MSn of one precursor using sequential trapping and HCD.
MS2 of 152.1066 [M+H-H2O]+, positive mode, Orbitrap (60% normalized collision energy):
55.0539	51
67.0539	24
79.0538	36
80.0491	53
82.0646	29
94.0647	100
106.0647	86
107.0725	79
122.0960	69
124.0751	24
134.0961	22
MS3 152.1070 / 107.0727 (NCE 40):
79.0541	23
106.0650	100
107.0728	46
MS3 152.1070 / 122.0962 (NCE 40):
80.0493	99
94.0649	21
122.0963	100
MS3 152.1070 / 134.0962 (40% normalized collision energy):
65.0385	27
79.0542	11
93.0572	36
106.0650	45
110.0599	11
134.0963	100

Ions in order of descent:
C9H14NO+, minus C2H5O gives C7H9N+
C9H14NO+, minus CH2O gives C8H12N+
C9H14NO+, minus H2O gives C9H12N+
Question: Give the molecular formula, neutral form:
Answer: C9H15NO2
Question: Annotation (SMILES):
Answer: O=C(O)C1CC2CCCCN2C1
Question: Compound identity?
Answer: octahydroindolizine-2-carboxylic acid
